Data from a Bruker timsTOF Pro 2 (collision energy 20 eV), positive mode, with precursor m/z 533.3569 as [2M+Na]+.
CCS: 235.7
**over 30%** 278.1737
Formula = C14H25NO3
Fragments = 278.1737 C14H25NNaO3+
